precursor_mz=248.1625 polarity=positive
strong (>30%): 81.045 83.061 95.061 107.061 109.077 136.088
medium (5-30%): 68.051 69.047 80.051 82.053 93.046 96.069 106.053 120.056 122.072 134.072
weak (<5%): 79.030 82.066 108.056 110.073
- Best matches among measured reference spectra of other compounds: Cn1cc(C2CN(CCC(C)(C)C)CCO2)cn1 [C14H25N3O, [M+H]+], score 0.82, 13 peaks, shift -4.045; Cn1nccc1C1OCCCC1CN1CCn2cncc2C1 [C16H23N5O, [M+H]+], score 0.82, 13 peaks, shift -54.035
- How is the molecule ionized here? [M+H]+
- Identify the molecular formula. C11H17N7
- Assigned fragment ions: 136.088 C7H10N3+; 109.077 C6H9N2+; 107.061 C6H7N2+; 96.069 C5H8N2+; 95.061 C5H7N2+; 83.061 C4H7N2+; 81.045 C4H5N2+; 80.051 C5H6N+
- Notes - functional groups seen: tertiary amine; imidazole
- What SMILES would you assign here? CCCn1nnnc1CN1CCn2ccnc2C1
- Structure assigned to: 5-({5H,6H,7H,8H-imidazo[1,2-a]pyrazin-7-yl}methyl)-1-propyl-1H-1,2,3,4-tetrazole
- MS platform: Bruker timsTOF Pro 2
- Energy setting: 60 eV
- CCS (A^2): 155.9
